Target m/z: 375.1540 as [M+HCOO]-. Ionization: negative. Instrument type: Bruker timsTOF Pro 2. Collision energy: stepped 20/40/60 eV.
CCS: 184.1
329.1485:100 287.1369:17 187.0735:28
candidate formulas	C16H21F3N2O2 (+0.9 ppm), C9H21F3N8S (-1.2 ppm), C11H19FN8O3 (-1.9 ppm); 45 CHNOPSFCl formulas within 10 ppm
formula	C16H21F3N2O2
smiles	CC(=O)NC(C)C(=O)NCC(C)(C)c1cccc(C(F)(F)F)c1
